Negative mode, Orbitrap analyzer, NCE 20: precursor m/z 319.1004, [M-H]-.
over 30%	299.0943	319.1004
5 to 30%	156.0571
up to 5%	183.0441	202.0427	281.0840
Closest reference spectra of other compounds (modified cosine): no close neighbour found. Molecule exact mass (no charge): 320.1073. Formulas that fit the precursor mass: C18H13FN4O (+1.1 ppm), C10H14F6N4O (+1.5 ppm), C18H21FS2 (+2.5 ppm), C10H17FN6O3S (+3.1 ppm), C10H20N6O2S2 (-3.9 ppm); 31 CHNOPSFCl formulas within 5 ppm. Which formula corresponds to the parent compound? C18H13FN4O. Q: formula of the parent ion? C18H12FN4O-. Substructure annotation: amide, nitrile, benzene ring, pyrazole, aryl fluoride. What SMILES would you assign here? Cc1c(C#N)cccc1C(=O)Nc1cn[nH]c1-c1ccccc1F.
